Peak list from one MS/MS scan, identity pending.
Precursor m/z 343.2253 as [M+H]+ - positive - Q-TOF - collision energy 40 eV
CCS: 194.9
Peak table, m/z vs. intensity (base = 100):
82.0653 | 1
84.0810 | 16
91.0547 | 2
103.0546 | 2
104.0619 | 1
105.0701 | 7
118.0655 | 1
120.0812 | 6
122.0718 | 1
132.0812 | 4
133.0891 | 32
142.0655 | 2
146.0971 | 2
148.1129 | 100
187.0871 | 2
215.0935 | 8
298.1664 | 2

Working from [M+H]+: M = 343.2253 - 1.0073 = 342.2180 Da.
Of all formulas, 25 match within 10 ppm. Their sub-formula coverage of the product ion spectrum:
C15H27FN6O2 +0.2 ppm, 93%
C18H26N6O +3.5 ppm, 99%
C18H34N2S2 +4.9 ppm, 92%
Preferred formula C18H26N6O -- +3.5 ppm, RDBE 9, strongest fragment support.
Peak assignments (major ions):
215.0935 C11H11N4O+, loss of C7H16N2
148.1129 C10H14N+, loss of C8H13N5O
133.0891 C9H11N+, loss of C9H16N5O
105.0701 C8H9+, loss of C10H18N6O
84.0810 C5H10N+, loss of C13H17N5O; tetrahydropyridinium (piperidine type)
The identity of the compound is CN(C)CC(NC(=O)c1cn(C2CCNCC2)nn1)c1ccccc1, formula C18H26N6O.
This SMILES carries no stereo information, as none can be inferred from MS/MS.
